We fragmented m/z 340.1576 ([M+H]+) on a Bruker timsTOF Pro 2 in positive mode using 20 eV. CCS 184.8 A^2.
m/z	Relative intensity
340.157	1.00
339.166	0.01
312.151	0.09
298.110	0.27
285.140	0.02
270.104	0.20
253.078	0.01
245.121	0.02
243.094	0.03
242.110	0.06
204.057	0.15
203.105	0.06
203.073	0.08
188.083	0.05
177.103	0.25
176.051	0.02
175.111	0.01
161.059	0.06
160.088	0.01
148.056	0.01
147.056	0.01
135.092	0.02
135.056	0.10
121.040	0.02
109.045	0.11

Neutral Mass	339.1495
Fragments	298.110 C15H13FN5O+, 204.057 C10H7FN3O+, 203.073 C10H8FN4+, 188.083 C10H10N3O+, 109.045 C7H6F+
Formula	C18H18FN5O
Smiles	CC(C)N(C(=O)c1cn(Cc2cccc(F)c2)nn1)c1cccnc1
